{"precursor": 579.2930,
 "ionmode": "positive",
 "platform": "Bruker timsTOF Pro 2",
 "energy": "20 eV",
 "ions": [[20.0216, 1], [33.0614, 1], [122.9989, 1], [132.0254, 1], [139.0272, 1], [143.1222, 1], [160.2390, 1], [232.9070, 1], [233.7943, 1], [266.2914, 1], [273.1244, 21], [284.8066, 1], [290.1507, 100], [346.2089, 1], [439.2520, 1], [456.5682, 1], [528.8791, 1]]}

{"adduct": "[2M+H]+", "formula": "C15H19N3O3", "smiles": "NCC(NC(=O)c1ccc(N2CCOC2=O)cc1)C1CC1"}
